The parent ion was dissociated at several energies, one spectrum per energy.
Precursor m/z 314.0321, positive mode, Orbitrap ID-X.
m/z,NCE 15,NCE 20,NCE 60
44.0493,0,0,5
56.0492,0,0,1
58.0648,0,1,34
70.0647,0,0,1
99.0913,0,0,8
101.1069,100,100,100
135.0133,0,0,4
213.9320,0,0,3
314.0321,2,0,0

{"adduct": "[M+H]+", "formula": "C12H16BrN3S", "smiles": "CN1CCN(C(=S)Nc2ccc(Br)cc2)CC1"}
